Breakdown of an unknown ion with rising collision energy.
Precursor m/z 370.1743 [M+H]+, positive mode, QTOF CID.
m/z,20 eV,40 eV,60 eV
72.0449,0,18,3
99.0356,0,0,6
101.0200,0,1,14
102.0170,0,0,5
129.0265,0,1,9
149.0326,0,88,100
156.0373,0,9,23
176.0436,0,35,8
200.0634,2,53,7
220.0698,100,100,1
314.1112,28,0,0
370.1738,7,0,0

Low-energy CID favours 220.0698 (C8H9F3N3O+), whereas high-energy CID favours 149.0326 (C5H4F3N2+).
1. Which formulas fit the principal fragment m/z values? 314.1112 C14H15F3N3O2+; 220.0698 C8H9F3N3O+; 200.0634 C8H8F2N3O+; 176.0436 C6H5F3N3+; 156.0373 C6H4F2N3+; 149.0326 C5H4F3N2+; 72.0449 C3H6NO+
2. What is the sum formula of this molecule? C18H22F3N3O2
3. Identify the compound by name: N-[2-(4-tert-butylphenoxy)ethyl]-2-[3-(trifluoromethyl)-1H-pyrazol-1-yl]acetamide
4. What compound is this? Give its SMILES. CC(C)(C)c1ccc(OCCNC(=O)Cn2ccc(C(F)(F)F)n2)cc1
